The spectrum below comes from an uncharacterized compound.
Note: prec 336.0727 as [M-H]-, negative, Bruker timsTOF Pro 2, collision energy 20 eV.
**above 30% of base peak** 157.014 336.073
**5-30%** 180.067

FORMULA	C13H17F2NO5S
SMILES	C(C)(F)(F)CCS(=O)(=O)Nc1ccc(C(=O)OCC)cc1O
NAME	ethyl 4-(3,3-difluorobutanesulfonamido)-3-hydroxybenzoate
